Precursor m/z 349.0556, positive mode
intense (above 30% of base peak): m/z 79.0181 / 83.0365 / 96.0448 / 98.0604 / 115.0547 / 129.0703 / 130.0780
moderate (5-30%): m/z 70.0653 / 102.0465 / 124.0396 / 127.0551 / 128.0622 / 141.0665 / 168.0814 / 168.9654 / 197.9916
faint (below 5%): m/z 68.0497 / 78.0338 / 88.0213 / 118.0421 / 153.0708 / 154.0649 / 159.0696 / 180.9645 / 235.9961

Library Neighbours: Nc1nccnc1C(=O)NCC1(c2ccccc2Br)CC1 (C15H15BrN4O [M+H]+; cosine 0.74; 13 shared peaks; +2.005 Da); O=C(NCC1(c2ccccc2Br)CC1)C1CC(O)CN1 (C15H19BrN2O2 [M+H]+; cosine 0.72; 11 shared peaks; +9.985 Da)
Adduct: [M+H]+
Formula: C16H17BrN2O2
Precursor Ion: C16H18BrN2O2+
Smiles: CCc1ncoc1C(=O)NC1(c2ccccc2Br)CCC1
Instrument: Bruker timsTOF Pro 2
Collision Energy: 60 eV
Ccs: 177.4
